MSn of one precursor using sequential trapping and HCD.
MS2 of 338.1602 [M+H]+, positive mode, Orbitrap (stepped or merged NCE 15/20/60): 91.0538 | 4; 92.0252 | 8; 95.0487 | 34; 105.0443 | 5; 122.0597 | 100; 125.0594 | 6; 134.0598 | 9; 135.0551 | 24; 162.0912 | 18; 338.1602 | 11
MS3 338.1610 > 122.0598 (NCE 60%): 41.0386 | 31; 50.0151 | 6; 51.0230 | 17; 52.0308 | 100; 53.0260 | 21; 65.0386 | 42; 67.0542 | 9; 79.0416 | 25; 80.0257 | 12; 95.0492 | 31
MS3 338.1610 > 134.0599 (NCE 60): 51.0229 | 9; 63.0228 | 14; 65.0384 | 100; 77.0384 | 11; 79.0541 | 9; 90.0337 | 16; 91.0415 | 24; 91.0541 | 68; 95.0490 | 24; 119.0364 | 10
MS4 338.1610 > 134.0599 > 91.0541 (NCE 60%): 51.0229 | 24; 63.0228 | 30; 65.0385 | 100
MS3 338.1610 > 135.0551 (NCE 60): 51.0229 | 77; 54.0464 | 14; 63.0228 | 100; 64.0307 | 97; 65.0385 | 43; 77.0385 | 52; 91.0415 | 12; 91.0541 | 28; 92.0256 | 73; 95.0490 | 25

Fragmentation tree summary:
C18H20N5O2+ -(C10H12N4O)-> C8H8NO+ -(CHNO)-> C7H7+
formula	C18H19N5O2
smiles	CCN(C(=O)c1nnn(-c2ccc(OC)cc2)n1)c1ccccc1C
